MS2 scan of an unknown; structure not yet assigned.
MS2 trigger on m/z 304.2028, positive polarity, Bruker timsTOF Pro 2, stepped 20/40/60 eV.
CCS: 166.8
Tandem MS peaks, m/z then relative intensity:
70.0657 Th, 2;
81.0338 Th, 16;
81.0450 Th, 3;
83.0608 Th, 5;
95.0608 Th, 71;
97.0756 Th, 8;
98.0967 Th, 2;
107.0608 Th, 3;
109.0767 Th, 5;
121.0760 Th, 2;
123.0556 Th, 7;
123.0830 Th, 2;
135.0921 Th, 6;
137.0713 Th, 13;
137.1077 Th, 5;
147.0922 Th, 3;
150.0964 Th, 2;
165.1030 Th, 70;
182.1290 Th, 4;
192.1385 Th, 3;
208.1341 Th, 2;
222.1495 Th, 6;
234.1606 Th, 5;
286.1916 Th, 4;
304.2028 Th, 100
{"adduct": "[M+H]+", "formula": "C17H25N3O2", "name": "(2S,3S)-N-[4-(furan-2-yl)butan-2-yl]-2-(1-methyl-1H-imidazol-2-yl)oxan-3-amine", "smiles": "CC(CCc1ccco1)NC1CCCOC1c1nccn1C"}
